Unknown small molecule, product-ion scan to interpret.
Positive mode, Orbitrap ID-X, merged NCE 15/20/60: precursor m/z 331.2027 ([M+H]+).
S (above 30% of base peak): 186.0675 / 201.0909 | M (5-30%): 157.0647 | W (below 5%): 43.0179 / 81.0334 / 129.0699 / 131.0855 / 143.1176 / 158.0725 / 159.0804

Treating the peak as [M+H]+ leaves a neutral of 331.2027 - 1.0073 = 330.1954 Da.
Got 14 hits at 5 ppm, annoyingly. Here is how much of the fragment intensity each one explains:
C11H28ClFN6O2 +2.4 ppm, 61%
C10H28FN6O3P +2.9 ppm, 74%
C19H26N2O3 +3.3 ppm, 100%
C9H24F2N8O3 +4.5 ppm, 74%
C19H26N2O3 is favoured by the fragmentation data (+3.3 ppm; RDBE 8).
Given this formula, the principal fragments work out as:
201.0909 C13H13O2+, loss of C6H14N2O
186.0675 C12H10O2+, loss of C7H17N2O
157.0647 C11H9O+, loss of C8H18N2O2
43.0179 C2H3O+, loss of C17H24N2O2
Portions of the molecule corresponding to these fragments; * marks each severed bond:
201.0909 *Cc1ccc(-c2ccc(C(C)O)cc2)o1
186.0675 *c1ccc(-c2ccc(C(C)O)cc2)o1
157.0647 *Cc1ccc(-c2ccc(*)cc2)o1
The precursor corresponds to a C19H26N2O3 species with structure CC(O)c1ccc(-c2ccc(CNCCN3CCOCC3)o2)cc1.
Chiral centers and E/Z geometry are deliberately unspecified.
